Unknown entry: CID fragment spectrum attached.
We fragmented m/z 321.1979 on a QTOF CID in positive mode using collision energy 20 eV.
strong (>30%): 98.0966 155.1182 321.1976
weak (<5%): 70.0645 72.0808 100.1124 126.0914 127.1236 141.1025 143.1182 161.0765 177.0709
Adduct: [M+H]+
Precursor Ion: C18H26FN2O2+
Formula: C18H25FN2O2
Groups: amide; tertiary amine; benzene ring; aryl fluoride
Smiles: CCN(CC(=O)NCC1CCOC1c1ccc(F)cc1)C1CC1
Name: 2-[cyclopropyl(ethyl)amino]-N-{[(2R,3S)-2-(4-fluorophenyl)oxolan-3-yl]methyl}acetamide
